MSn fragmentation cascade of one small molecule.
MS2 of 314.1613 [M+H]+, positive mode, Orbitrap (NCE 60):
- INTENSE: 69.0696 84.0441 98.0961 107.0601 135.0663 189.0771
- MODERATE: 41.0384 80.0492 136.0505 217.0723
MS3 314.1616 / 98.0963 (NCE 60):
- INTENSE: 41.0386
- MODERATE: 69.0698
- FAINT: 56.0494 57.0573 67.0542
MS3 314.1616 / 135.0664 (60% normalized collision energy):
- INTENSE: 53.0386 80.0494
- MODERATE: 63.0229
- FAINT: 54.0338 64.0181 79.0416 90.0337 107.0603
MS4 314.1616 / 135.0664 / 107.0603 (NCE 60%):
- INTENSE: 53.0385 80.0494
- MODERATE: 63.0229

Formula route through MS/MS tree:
C16H20N5O2+, minus C10H8N4O2 gives C6H12N+
C16H20N5O2+, minus C10H13NO2 gives C6H7N4+, minus N2 gives C6H7N2+
{"formula": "C16H19N5O2", "smiles": "O=C(Nc1ccc2n[nH]nc2c1)C1CC(=O)N(C2CCCC2)C1"}
